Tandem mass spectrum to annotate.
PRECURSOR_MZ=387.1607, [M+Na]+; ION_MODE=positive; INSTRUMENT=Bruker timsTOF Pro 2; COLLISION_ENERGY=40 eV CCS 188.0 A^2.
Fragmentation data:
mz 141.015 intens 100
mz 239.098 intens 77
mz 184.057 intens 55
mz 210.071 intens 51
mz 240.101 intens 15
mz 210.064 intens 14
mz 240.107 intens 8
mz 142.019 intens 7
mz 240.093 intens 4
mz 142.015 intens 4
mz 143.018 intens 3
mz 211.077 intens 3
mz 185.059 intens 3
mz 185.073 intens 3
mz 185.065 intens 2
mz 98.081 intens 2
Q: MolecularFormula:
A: C18H22F2N4O2
Q: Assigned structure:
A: CC(C)Cc1nc(CN2CCN(C(=O)c3cc(F)ccc3F)CC2)no1
